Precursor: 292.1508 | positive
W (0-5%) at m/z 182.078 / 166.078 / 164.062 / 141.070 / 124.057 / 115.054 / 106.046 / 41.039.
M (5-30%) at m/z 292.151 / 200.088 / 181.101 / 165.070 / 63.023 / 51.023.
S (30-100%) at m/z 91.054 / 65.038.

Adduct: [M+H]+
Formula: C17H19F2NO
Fragments: 200.088 C10H12F2NO+, 181.101 C14H13+, 91.054 C7H7+
Neutral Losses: C7H8 (toluene) to 200.088
Diagnostic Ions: 91.054 = benzyl/tropylium
Name: 3-(dibenzylamino)-2,2-difluoropropan-1-ol
Smiles: c1cccc(CN(Cc2ccccc2)CC(F)(F)CO)c1
Instrument: Orbitrap ID-X, MSn scans merged into one pseudo-MS2
Collision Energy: NCE 20/30/40/60 merged
